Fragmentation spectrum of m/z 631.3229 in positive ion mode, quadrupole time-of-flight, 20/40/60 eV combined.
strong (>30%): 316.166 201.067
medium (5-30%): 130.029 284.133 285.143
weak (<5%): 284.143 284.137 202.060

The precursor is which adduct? [2M+H]+. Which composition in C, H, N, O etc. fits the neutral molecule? C17H21N3O3. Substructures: amide; methoxy; benzene ring; piperidine. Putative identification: 2-ethyl-4-(4-methoxypiperidine-1-carbonyl)-1,2-dihydrophthalazin-1-one. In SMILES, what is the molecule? CCn1nc(C(=O)N2CCC(OC)CC2)c2ccccc2c1=O.
